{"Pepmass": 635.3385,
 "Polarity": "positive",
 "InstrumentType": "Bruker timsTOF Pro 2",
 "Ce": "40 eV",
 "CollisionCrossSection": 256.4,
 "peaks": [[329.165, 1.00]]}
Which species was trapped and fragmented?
[2M+Na]+
Provide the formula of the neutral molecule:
C17H23FN2O2
